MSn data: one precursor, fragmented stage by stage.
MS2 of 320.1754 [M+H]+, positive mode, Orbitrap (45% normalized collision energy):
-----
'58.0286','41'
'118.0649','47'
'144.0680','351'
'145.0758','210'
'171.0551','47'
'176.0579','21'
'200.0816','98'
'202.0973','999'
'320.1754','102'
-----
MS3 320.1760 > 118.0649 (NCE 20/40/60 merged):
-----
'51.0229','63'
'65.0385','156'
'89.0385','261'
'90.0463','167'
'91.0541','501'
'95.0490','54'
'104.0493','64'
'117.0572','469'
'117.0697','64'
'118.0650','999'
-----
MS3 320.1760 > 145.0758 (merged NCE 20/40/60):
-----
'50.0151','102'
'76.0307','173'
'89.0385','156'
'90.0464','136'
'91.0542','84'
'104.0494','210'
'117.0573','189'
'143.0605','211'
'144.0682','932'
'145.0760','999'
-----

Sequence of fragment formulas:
C20H22N3O+ -(C12H14N2O)-> C8H8N+
C20H22N3O+ -(C11H13NO)-> C9H9N2+
FORMULA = C20H21N3O
SMILES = Cc1ccc(C(C)N(C)C(=O)c2ccc(-n3ccnc3)cc2)cc1
